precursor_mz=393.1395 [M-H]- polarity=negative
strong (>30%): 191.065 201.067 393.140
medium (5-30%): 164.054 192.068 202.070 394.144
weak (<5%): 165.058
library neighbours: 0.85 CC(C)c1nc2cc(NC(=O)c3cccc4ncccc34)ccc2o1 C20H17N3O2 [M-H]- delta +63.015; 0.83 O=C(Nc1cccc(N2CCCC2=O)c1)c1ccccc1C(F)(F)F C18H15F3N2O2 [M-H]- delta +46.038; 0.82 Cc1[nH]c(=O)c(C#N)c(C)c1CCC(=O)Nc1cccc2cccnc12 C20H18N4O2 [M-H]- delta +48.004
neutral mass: 394.1463
formula: C21H22N4O2S
smiles: c12ccccc1N(CC(=O)Nc1sc3c(c1C#N)CCCCC3)C(C(N)=O)C2
instrument: Bruker timsTOF Pro 2
collision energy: 20 eV
ccs: 198.4
